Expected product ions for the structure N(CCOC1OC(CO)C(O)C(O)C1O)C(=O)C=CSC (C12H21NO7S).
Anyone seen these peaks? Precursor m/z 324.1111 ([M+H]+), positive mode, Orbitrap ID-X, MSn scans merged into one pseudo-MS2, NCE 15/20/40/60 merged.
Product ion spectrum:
Short [≤ 5 %]: m/z 44.0494 [C2H6N+]
Medium [5–30 %]: m/z 44.9793 [CHS+] 57.9871 [C2H2S+] 145.0316 [C6H9O2S+]
Tall [> 30 %]: m/z 73.0105 [C3H5S+] 101.0054 [C4H5OS+] 162.0582 [C6H12NO2S+]
